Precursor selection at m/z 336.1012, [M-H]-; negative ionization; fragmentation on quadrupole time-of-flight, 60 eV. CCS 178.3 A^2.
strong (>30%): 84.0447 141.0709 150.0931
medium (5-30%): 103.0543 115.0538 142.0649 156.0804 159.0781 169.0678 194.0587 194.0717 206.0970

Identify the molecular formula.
C17H20ClNO4
Functional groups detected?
carboxylic acid, amide, benzene ring, aryl chloride
Identify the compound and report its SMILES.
O=C(O)C1(C(=O)NCC2(c3ccccc3Cl)CCOCC2)CC1
